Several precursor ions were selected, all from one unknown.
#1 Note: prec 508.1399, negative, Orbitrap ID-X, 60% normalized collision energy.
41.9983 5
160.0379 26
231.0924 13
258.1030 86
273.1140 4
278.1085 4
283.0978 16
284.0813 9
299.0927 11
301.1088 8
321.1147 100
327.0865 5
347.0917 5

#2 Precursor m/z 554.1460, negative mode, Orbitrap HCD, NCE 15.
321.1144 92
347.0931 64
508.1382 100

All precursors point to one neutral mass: 509.1472 from 508.1399 as [M-H]-; 509.1478 from 554.1460 as [M+HCOO]-.
Identify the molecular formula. C26H19F4N5O2. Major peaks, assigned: from the [M+HCOO]- precursor, 508.1382 C26H18F4N5O2-. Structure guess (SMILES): Cc1cnc(-c2ccc(-c3ccc(NC(=O)Nc4cccc(C(F)(F)F)c4)cc3F)c3c2C(=O)NC3)[nH]1.
